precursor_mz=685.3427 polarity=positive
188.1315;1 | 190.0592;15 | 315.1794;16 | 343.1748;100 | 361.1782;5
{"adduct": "[2M+H]+", "formula": "C16H21F3N4O", "fragments": "315.1794 C15H22F3N4+, 190.0592 C7H7F3N3+", "name": "3-(cyclohexylmethyl)-4-[6-(trifluoromethyl)pyridazin-3-yl]piperazin-2-one", "smiles": "O=C1NCCN(c2ccc(C(F)(F)F)nn2)C1CC1CCCCC1", "instrument": "Bruker timsTOF Pro 2", "collision_energy": "stepped 20/40/60 eV", "ccs": "243.3"}
